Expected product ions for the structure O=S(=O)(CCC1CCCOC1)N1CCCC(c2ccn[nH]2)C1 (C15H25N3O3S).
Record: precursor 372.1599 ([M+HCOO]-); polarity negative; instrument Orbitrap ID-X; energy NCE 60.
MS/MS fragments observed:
Large, over 30%: 44.9978 150.1032 [C8H12N3-]
Medium, 5 to 30%: 63.9620 [O2S-] 81.0454 [C4H5N2-]
